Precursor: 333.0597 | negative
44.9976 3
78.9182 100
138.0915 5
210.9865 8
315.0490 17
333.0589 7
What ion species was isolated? [M-H]-
Proposed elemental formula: C16H19BrN2O
Assigned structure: CC(=NNC(=O)C1C2CCCCC21)c1ccc(Br)cc1
Best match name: N'-[(1E)-1-(4-bromophenyl)ethylidene]bicyclo[4.1.0]heptane-7-carbohydrazide
Which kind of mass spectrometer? Orbitrap ID-X
Energy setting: NCE 45
